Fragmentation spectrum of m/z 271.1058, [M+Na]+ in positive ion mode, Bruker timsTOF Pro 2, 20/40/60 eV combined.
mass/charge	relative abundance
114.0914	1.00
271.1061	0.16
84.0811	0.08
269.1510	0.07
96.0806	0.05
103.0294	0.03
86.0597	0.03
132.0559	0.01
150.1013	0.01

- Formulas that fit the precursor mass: C13H16N2O3 (+2.0 ppm), C12H21ClO3 (-5.4 ppm), C7H17N6O2P (+6.1 ppm); 11 CHNOPSFCl formulas within 10 ppm
- Formula: C13H16N2O3
- RDB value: 7
- Report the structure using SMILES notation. OC1CCCN(Cc2cc(-c3ccco3)on2)C1
